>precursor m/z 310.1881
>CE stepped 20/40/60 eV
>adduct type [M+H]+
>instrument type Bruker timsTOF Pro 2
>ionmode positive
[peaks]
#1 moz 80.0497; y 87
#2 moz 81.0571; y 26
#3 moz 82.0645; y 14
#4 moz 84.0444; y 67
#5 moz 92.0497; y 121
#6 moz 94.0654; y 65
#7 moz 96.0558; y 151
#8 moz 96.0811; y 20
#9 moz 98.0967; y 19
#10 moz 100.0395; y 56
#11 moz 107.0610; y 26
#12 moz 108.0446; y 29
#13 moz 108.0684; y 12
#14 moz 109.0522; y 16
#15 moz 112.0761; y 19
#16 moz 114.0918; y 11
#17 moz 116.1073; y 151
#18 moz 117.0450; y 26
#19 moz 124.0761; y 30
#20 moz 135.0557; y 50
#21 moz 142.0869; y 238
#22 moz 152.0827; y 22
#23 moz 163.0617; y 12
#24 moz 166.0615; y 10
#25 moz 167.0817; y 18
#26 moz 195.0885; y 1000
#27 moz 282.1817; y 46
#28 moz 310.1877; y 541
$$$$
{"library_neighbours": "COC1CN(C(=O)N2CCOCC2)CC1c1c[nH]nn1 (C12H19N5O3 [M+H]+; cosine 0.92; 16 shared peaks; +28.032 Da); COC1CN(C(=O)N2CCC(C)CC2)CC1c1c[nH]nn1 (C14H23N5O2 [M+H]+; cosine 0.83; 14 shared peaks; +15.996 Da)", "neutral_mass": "309.1801", "candidate_formulas": "C11H24FN5O4 (-1.3 ppm), C14H23N5O3 (+2.4 ppm), C13H28ClN3O3 (-3.5 ppm), C14H31NO2S2 (+3.9 ppm), C12H20FN9 (-5.6 ppm); 13 CHNOPSFCl formulas within 10 ppm", "formula": "C14H23N5O3", "smiles": "COC1CN(C(=O)N2CC(C)OC(C)C2)CC1c1c[nH]nn1"}
